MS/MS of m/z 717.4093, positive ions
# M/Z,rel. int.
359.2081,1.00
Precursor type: [2M+H]+. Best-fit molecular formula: C19H26N4O3. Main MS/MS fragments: 359.2081 C19H27N4O3+. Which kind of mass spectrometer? Bruker timsTOF Pro 2. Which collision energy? 20 eV. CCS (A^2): 255.6.
